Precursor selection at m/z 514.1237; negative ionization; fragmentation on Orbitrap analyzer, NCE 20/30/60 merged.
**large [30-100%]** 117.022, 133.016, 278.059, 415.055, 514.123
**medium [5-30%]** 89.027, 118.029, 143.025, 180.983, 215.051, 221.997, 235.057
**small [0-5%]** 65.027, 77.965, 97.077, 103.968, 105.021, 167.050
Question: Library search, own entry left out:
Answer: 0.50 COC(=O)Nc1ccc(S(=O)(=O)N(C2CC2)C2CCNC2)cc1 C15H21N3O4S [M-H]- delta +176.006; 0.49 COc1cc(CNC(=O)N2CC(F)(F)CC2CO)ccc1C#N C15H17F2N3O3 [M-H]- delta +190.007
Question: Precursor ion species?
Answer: [M-H]-
Question: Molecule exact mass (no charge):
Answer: 515.1326
Question: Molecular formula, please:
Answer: C25H23F2N3O5S
Question: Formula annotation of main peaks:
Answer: 180.983 C7H3NO3S-, 118.029 C7H4NO-, 117.022 C7H3NO-, 89.027 C6H3N-
Question: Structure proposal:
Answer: CC(C)(C)NC(=O)NS(=O)(=O)c1cc(C#N)ccc1Oc1cccc(-c2ccc(OC(F)F)cc2)c1
